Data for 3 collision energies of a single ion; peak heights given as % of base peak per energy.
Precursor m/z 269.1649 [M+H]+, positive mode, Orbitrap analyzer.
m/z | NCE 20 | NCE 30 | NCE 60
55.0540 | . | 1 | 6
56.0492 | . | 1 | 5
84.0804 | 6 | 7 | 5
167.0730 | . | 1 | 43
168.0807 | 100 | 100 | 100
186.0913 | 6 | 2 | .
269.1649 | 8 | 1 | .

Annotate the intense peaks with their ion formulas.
168.0807 C12H10N+; 167.0730 C12H9N+
What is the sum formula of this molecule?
C17H20N2O
Please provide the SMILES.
c1ccc(C(OC2CCNCC2)c2ccccn2)cc1
